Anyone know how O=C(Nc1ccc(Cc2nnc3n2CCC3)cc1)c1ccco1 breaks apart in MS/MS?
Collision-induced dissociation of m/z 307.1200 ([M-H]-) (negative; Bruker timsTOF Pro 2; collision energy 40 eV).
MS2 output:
67.0195:15[C4H3O-] 157.0412:100 183.0554:7 213.0786:23[C11H9N4O-] 224.0697:2 239.0940:11[C13H11N4O-]
CCS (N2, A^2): 181.2
